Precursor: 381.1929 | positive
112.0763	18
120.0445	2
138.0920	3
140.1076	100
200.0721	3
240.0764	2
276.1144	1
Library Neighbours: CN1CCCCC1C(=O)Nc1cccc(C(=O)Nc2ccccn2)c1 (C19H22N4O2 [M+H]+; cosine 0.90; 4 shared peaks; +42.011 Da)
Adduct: [M+H]+
Candidate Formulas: C21H24N4O3 (+2.1 ppm), C16H30F2N4S2 (-6.2 ppm), C18H34ClO4P (-7.1 ppm), C14H29N4O6P (+8.3 ppm), C9H21F5N10O (+9.5 ppm); 69 CHNOPSFCl formulas within 10 ppm
Formula: C21H24N4O3
Smiles: O=C(Nc1ccccn1)c1cccc(NC(=O)C2(N3CCOCC3)CCC2)c1
Instrument: Bruker timsTOF Pro 2
Collision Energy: 40 eV
Ccs: 200.9
